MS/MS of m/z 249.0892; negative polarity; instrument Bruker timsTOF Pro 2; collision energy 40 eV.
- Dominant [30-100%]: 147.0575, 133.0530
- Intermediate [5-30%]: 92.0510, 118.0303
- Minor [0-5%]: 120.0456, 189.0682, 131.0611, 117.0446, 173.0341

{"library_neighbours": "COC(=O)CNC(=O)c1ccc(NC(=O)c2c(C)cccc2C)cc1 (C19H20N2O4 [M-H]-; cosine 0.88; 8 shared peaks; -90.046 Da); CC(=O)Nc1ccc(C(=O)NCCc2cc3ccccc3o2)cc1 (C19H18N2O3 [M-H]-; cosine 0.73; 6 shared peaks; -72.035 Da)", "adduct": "[M-H]-", "candidate_formulas": "C13H10N6 (-0.9 ppm), C10H19FN2S2 (-3.6 ppm), C12H14N2O4 (+4.5 ppm); 16 CHNOPSFCl formulas within 10 ppm", "formula": "C12H14N2O4", "precursor_ion": "C12H13N2O4-", "fragments": "189.0682 C10H9N2O2-, 147.0575 C8H7N2O-, 133.0530 C8H7NO-, 131.0611 C8H7N2-, 120.0456 C7H6NO-, 118.0303 C7H4NO-, 92.0510 C6H6N-", "rdbe": "7", "class": "Organic acids and derivatives / Carboxylic acids and derivatives", "smiles": "N(C(C)=O)c1ccc(C(=O)NCC(=O)OC)cc1", "name": "methyl 2-[(4-acetamidophenyl)formamido]acetate"}
